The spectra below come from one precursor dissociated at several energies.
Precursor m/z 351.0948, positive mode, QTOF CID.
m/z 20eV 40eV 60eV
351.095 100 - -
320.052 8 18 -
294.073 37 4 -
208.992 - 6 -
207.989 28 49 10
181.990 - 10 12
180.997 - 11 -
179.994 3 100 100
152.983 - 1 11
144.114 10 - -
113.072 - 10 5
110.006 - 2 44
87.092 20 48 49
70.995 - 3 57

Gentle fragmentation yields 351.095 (C15H19N4O2S2+) as the main ion, while stronger fragmentation makes 179.994 (C8H6NS2+) the main ion.
Adduct: [M+H]+
Fragments: 320.052 C14H14N3O2S2+; 294.073 C13H16N3OS2+; 207.989 C9H6NOS2+; 179.994 C8H6NS2+; 113.072 C5H9N2O+; 110.006 C5H4NS+; 87.092 C4H11N2+
Formula: C15H18N4O2S2
Smiles: c1cscc1-c1nc(CC(=O)N2CCN(C(=O)NC)CC2)cs1
